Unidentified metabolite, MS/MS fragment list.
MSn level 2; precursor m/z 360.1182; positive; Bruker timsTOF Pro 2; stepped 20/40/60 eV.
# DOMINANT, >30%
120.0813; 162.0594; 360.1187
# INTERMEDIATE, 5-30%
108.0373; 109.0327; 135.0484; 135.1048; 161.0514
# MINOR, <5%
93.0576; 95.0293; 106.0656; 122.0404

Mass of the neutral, [M+H]+ basis: 360.1182 - 1.0073 = 359.1109 Da
Elemental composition C18H18FN3O2S (+1.5 ppm, RDBE 11), picked from 93 formulas within 10 ppm.
Diagnostic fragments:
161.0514 C9H6FN2+, loss of C9H13NO2S
135.1048 C9H13N+, loss of C9H6FN2O2S
120.0813 C8H10N+, loss of C10H9FN2O2S
93.0576 C6H7N+, loss of C12H12FN2O2S
Output: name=1-(2-fluorophenyl)-N-[2-(propan-2-yl)phenyl]-1H-pyrazole-4-sulfonamide; formula=C18H18FN3O2S; smiles=CC(C)c1ccccc1NS(=O)(=O)c1cnn(-c2ccccc2F)c1
